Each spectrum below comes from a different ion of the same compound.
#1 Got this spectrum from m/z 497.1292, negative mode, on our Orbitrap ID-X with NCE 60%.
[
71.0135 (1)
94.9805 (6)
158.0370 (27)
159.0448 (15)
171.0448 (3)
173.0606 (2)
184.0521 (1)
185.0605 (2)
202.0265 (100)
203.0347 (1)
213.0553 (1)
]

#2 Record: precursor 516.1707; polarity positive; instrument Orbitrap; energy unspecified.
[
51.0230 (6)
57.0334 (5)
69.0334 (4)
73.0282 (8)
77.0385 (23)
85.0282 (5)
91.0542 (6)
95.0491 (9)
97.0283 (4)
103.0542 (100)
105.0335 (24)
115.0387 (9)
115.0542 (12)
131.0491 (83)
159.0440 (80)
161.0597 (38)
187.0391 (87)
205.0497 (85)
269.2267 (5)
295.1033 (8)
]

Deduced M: 498.1365 from 497.1292 as [M-H]-; 498.1369 from 516.1707 as [M+NH4]+.
1. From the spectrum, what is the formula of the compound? C22H26O13
2. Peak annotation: from the [M+NH4]+ precursor, 205.0497 C11H9O4+; 187.0391 C11H7O3+; 161.0597 C10H9O2+; 159.0440 C10H7O2+; 131.0491 C9H7O+
3. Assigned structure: c1ccc2c(OC3OC(COC4OCC(O)C(O)C4O)C(O)C(O)C3O)cc(C(=O)O)c(O)c2c1
